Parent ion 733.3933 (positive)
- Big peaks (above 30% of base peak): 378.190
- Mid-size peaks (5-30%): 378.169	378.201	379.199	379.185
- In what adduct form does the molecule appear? [2M+Na]+
- Assigned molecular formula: C19H25N5O2
- Top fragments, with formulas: 378.190 C19H25N5NaO2+
- MS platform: Bruker timsTOF Pro 2
- Which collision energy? 20 eV
- CCS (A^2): 260.7
